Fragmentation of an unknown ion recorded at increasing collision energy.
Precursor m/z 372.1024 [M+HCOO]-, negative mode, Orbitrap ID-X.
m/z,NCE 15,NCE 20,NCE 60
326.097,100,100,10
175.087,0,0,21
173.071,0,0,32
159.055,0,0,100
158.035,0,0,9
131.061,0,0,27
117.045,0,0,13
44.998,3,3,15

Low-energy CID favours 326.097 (C17H16N3O2S-), whereas high-energy CID favours 159.055 (C9H7N2O-).
Fragments: 326.097 C17H16N3O2S-, 175.087 C10H11N2O-, 173.071 C10H9N2O-, 159.055 C9H7N2O-, 131.061 C8H7N2-, 117.045 C7H5N2-
Formula: C17H17N3O2S
Smiles: CC(=O)N1N=C(c2ccc(NC(C)=O)cc2)CC1c1cccs1
